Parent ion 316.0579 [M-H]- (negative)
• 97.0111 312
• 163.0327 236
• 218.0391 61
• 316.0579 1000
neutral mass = 317.0657
candidate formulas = C15H15N3OS2 (-1.5 ppm), C12H13F2N3O3S (+1.9 ppm), C7H17ClFN7S2 (-2.4 ppm), C13H16ClNO6 (-4.5 ppm), C13H6F3N7 (+4.7 ppm); 33 CHNOPSFCl formulas within 5 ppm
formula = C15H15N3OS2
smiles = Cc1csc(C(=O)NCc2cc(-c3cccs3)nn2C)c1
instrument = Orbitrap ID-X
collision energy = 20% (normalized)
